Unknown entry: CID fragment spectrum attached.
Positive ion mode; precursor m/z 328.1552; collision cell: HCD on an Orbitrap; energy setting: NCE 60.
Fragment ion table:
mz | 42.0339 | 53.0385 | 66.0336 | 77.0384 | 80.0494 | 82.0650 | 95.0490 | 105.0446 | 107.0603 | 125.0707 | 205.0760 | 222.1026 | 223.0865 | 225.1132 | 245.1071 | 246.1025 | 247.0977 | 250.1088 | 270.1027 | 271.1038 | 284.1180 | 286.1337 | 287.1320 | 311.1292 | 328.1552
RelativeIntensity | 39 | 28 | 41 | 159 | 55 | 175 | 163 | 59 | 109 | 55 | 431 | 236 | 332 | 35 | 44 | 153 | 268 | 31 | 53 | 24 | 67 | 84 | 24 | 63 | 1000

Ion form [M+H]+; neutral M computed as 328.1552 - 1.0073 = 327.1479.
19 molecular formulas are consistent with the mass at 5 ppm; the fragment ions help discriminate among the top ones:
C12H18F5N5 -1.0 ppm, 76%
C20H17N5 -1.4 ppm, 78%
C9H22FN7O3S -2.9 ppm, 64%
C17H18FN5O -4.9 ppm, 71%
best_formula=C20H17N5 ppm_error=-1.4 rdbe=15
Fragment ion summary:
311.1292 C20H15N4+, loss of ammonia (H3N)
250.1088 C14H12N5+, loss of benzene (C6H6)
222.1026 C14H12N3+, loss of C6H6N2
205.0760 C14H9N2+, loss of C6H9N3
107.0603 C6H7N2+, loss of C14H11N3
105.0446 C6H5N2+, loss of C14H13N3
77.0384 C6H5+, loss of C14H13N5; phenyl
Conclusion: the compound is Cc1cc(C)nc(Nc2nc(-c3ccccc3)c3ccccc3n2)n1, formula C20H17N5.
